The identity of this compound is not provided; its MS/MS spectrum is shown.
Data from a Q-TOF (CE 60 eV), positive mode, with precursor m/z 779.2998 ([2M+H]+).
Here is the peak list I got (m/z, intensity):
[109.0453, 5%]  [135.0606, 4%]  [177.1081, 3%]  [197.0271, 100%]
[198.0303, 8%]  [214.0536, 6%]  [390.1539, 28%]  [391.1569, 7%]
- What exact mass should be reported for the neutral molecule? 389.1461
- Calculated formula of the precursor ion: C42H49F2N2O6S2+
- Fragmentation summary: 390.1539 C21H25FNO3S+, 214.0536 C9H12NO3S+, 197.0271 C9H9O3S+, 135.0606 C9H8F+, 109.0453 C7H6F+
- Write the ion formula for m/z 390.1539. C21H25FNO3S+
- Substructure-indicative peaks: 109.0453 = fluorobenzyl
- Write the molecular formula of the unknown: C21H24FNO3S
- How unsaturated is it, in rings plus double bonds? 10
- Which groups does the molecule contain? amide, sulfone, benzene ring, pyrrolidine, aryl fluoride
- SMILES: Cc1ccc(S(C)(=O)=O)cc1C(=O)N1CCCC1(C)Cc1ccccc1F
